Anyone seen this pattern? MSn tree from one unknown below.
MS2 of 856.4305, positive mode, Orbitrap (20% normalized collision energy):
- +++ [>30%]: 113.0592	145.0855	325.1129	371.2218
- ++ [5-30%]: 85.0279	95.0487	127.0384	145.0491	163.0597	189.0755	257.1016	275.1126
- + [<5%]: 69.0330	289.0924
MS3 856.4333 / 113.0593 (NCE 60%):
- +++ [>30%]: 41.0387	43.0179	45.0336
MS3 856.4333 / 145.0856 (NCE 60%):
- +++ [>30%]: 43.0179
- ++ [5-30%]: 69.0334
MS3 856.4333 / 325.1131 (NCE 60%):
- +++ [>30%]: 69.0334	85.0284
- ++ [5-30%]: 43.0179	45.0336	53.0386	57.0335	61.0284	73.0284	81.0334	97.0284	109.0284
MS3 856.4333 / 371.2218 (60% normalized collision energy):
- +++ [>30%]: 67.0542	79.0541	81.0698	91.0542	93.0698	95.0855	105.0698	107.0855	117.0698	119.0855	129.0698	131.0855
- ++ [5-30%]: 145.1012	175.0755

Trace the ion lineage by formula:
C42H66NO17+, minus C36H57NO15 gives C6H9O2+
C42H66NO17+, minus C35H53NO14 gives C7H13O3+
C42H66NO17+, minus C30H45NO7 gives C12H21O10+
C42H66NO17+, minus C19H35NO13 gives C23H31O4+
- Adduct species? [M+NH4]+
- What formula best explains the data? C42H62O17
- Biosynthetic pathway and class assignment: Terpenoids / Steroids
- Give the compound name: Dehydroadynerigenin beta-neritrioside
- Compound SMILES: COC1CC(OC2CCC3(C)C(CCC45OC46CC=C(C4=CC(=O)OC4)C6(C)CCC35)C2)OC(C)C1OC1OC(COC2OC(CO)C(O)C(O)C2O)C(O)C(O)C1O
- In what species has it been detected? Nerium oleander
